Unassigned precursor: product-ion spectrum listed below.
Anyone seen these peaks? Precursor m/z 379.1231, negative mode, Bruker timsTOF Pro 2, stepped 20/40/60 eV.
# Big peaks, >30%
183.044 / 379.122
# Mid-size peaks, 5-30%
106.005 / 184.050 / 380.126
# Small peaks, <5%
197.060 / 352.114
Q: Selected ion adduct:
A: [M-H]-
Q: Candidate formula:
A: C20H20N4O2S
Q: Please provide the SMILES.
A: N#Cc1nc(-c2ccccc2)oc1NCC(c1cccs1)N1CCOCC1
